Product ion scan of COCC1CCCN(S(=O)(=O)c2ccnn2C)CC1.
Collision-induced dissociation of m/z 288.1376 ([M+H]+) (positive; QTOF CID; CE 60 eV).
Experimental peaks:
mz,intensity
67.0421,6
68.0501,12
77.0393,6
79.0551,8
80.0501,9
81.0452,86
82.0657,100
83.0613,24
83.0733,35
94.0652,7
96.0809,19
97.0404,33
101.0171,5
110.0968,41
111.1048,5
145.0071,20
CCS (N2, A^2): 166.8
